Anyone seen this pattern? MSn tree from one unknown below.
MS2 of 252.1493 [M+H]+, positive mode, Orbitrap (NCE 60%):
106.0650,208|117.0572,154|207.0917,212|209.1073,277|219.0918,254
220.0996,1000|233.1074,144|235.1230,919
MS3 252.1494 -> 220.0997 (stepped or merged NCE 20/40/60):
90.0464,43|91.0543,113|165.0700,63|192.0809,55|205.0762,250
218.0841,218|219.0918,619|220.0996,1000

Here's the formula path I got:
C16H18N3+ -(CH6N)-> C15H12N2+
Which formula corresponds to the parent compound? C16H17N3
Putative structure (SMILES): Cc1cccc2nc(C(C)N)n(-c3ccccc3)c12
Which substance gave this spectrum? (R)-1-(7-METHYL-1-PHENYL-1H-BENZO[D]IMIDAZOL-2-YL)ETHANAMINE
